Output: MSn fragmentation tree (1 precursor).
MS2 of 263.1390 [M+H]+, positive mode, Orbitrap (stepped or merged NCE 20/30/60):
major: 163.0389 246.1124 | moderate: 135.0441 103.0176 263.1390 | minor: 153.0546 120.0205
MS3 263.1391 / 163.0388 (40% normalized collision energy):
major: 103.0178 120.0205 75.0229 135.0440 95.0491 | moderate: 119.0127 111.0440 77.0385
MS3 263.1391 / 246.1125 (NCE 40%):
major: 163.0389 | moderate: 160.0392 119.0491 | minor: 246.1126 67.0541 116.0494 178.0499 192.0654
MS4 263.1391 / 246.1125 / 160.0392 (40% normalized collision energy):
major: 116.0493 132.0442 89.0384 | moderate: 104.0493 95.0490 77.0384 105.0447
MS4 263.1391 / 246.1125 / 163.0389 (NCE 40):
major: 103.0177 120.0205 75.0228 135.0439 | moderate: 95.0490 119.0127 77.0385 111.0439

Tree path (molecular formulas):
C14H19N2O3+, minus C5H12N2 gives C9H7O3+
C14H19N2O3+, minus H3N gives C14H16NO3+, minus C5H10O gives C9H6NO2+
C14H19N2O3+, minus H3N gives C14H16NO3+, minus C5H9N gives C9H7O3+
{"formula": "C14H18N2O3", "smiles": "O=C(OC)c1ccc(C(=O)N2CCC(N)CC2)cc1"}
